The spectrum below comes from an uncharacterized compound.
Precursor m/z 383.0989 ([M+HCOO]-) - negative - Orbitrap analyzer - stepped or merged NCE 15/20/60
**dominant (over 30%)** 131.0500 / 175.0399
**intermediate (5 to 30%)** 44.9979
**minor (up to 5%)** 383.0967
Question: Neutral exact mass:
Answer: 338.1002
Question: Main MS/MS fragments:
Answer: 175.0399 C10H7O3-; 131.0500 C9H7O-; 44.9979 CHO2-
Question: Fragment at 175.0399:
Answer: C10H7O3-
Question: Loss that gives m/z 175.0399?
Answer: C7H12O7
Question: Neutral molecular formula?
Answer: C16H18O8
Question: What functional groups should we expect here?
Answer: alcohol; glycoside; benzene ring
Question: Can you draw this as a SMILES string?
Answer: Cc1cccc2oc(=O)cc(OC3OC(CO)C(O)C(O)C3O)c12
Question: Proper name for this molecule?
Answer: Gerberinside
